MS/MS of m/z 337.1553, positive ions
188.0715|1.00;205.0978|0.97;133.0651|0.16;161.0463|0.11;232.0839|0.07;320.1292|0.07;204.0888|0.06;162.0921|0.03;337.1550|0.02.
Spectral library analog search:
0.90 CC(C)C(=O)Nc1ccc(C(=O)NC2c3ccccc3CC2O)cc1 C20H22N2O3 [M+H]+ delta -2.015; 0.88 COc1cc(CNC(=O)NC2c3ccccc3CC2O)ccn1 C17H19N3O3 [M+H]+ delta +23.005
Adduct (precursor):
[M+H]+
Which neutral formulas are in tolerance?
C12H22ClFN6O2 (+1.0 ppm), C20H20N2O3 (+1.9 ppm), C14H25ClN2O5 (+8.4 ppm), C16H16N8O (+9.9 ppm); 52 CHNOPSFCl formulas within 10 ppm
Best-fit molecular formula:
C20H20N2O3
Fragment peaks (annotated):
232.0839 C12H12N2O3+; 205.0978 C11H13N2O2+; 188.0715 C11H10NO2+; 161.0463 C9H7NO2+; 133.0651 C9H9O+
Give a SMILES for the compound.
c1cc(C(=O)NC2c3ccccc3CC2O)ccc1N1CCCC1=O
MS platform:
Bruker timsTOF Pro 2
Which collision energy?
20 eV
CCS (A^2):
186.3
